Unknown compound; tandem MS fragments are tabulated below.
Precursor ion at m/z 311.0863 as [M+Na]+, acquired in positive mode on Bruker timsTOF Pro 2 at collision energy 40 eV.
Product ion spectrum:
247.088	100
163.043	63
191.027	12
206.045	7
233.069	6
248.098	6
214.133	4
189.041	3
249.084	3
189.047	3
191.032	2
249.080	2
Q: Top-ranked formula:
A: C12H20N2O2S2
Q: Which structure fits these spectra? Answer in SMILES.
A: c1sc(C(C)(C)C)nc1C(=O)NCC(C)S(C)=O
